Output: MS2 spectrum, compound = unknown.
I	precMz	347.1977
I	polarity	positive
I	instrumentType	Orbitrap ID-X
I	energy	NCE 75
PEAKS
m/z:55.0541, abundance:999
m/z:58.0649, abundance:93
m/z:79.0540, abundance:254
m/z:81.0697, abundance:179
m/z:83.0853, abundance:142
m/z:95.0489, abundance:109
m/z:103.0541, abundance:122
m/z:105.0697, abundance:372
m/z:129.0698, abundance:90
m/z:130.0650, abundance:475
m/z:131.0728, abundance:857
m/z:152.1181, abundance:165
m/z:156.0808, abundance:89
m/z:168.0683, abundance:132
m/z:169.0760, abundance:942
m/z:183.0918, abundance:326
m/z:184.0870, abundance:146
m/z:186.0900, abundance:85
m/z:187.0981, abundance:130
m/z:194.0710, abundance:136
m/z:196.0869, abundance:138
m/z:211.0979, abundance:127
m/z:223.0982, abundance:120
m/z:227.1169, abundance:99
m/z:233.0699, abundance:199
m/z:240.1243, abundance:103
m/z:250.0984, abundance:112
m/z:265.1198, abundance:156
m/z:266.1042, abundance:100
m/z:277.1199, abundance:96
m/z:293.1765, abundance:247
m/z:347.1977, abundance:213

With [M+H]+ as the ion type, we get M = 347.1977 - 1.0073 = 346.1904.
My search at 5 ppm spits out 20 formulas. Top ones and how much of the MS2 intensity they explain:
C12H23F5N6 0.0 ppm, 45%
C20H22N6 -0.5 ppm, 96%
C12H26N8O2S +1.4 ppm, 56%
C19H26N2O4 +3.4 ppm, 72%
C17H23FN6O -3.8 ppm, 87%
C20H22N6 accounts for the largest share of fragment intensity and is selected (-0.5 ppm, RDBE 13).
Sub-formulas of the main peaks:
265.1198 C14H13N6+, loss of C6H10
233.0699 C13H7N5+, loss of C7H16N
105.0697 C8H9+, loss of C12H14N6
81.0697 C6H9+, loss of C14H14N6
55.0541 C4H7+, loss of C16H16N6
Fragments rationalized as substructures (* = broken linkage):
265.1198 *c1nc2c3cnn(-c4cc(C)ccc4C)c3ncn2n1
105.0697 *c1cc(C)ccc1C
81.0697 *C1CCCCC1
Pretty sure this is c1(C2CCCCC2)nc2c3cnn(-c4cc(C)ccc4C)c3ncn2n1 - formula checks out as C20H22N6.
